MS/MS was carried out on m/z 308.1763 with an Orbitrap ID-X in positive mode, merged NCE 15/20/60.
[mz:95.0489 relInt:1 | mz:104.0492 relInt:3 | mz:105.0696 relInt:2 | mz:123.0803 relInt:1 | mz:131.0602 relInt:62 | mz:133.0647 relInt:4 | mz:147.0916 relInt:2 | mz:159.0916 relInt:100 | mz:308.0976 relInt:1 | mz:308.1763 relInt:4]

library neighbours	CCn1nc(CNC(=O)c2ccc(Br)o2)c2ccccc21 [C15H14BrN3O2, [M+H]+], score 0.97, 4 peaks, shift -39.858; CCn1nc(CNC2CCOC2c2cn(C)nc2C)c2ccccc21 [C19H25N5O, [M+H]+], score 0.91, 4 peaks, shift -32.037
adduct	[M+H]+
formula	C19H21N3O
groups	amide, benzene ring, pyrazole
smiles	CCn1nc(CNC(=O)c2cc(C)cc(C)c2)c2ccccc21
name	N-[(1-ethyl-1H-indazol-3-yl)methyl]-3,5-dimethylbenzamide
